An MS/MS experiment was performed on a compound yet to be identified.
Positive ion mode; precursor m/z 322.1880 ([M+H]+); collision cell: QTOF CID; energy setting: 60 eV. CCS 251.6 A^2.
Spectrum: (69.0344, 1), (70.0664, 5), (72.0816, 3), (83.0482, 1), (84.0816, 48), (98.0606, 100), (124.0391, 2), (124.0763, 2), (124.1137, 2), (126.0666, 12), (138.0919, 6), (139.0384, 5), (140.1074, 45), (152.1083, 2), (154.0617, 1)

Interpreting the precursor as [M+H]+ gives M = 322.1880 - 1.0073, i.e. 321.1807 Da.
For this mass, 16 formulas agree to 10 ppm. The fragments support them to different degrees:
C15H23N5O3 +2.0 ppm, 100%
C10H24ClN9O +4.6 ppm, 100%
C9H24N9O2P +5.2 ppm, 100%
C13H22F3N5O +9.6 ppm, 100%
Parsimony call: C15H23N5O3 (+2.0 ppm, RDBE 7) beats C10H24ClN9O, which covers the fragments equally but needs more heteroatom kinds.
MS2 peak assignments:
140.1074 C8H14NO+, loss of C7H10N4O2
138.0919 C8H12NO+, loss of C7H12N4O2
126.0666 C5H8N3O+, loss of C10H16N2O2
98.0606 C5H8NO+, loss of C10H16N4O2
84.0816 C5H10N+, loss of C10H14N4O3
The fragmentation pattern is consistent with O=C(Nc1cn(C)nc1OC)N1CCC(C(=O)N2CCCC2)C1, formula C15H23N5O3.
